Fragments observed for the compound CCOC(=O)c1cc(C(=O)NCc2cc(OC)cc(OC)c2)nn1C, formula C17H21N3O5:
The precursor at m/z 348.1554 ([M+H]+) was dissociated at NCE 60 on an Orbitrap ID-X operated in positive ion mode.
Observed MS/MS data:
- 151.075 | 100% [C9H11O2+]
- 91.054 | 40% [C7H7+]
- 121.065 | 25% [C8H9O+]
- 95.049 | 20% [C6H7O+]
- 108.057 | 7%
- 105.044 | 6% [C6H5N2+]
- 136.052 | 4% [C8H8O2+]
- 93.070 | 4% [C7H9+]
- 123.080 | 3% [C8H11O+]
- 171.040 | 3%
- 109.065 | 3% [C7H9O+]
- 77.038 | 3% [C6H5+]
- 78.046 | 3% [C6H6+]
- 65.038 | 3%
- 79.054 | 2% [C6H7+]
- 67.054 | 2%
